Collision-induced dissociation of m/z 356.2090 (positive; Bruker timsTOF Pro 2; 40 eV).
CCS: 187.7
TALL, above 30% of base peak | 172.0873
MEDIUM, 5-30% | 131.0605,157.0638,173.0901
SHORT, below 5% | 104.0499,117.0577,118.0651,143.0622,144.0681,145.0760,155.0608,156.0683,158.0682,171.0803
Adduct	[M+H]+
Neutral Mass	355.2008
Precursor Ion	C19H26N5O2+
Fragments	172.0873 C10H10N3+, 155.0608 C10H7N2+, 145.0760 C9H9N2+, 131.0605 C8H7N2+, 104.0499 C7H6N+
Formula	C19H25N5O2
Rdbe	10
Groups	amide; tertiary amine; pyridine; piperazine; pyrazole
Smiles	Cn1cc(CN2CCN(C(=O)C3CCCO3)CC2)c(-c2ccncc2)n1
